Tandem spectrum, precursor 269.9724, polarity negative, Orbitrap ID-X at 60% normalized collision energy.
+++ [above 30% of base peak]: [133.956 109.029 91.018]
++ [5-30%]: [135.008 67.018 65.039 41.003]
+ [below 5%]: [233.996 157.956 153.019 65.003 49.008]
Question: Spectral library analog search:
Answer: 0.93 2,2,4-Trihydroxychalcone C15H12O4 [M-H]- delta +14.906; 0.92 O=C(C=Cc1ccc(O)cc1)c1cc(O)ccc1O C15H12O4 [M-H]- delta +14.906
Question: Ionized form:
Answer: [M-H]-
Question: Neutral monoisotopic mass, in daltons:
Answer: 270.9803
Question: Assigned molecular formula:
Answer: C11H7Cl2NO3
Question: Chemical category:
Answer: Organic oxygen compounds / Organooxygen compounds
Question: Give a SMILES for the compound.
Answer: c1(C(=O)c2cc(Cl)c(Cl)[nH]2)c(O)cccc1O
Question: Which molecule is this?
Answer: Pyoluteorin
